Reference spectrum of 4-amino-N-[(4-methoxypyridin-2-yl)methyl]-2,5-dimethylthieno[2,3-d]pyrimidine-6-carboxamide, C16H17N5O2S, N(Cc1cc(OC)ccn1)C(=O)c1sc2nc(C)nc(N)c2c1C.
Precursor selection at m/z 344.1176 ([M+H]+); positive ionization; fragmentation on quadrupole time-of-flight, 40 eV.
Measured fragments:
#m/z,intensidade (%)
122.061,6
137.017,25
165.012,4
178.044,38
206.039,100
CCS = 185.1
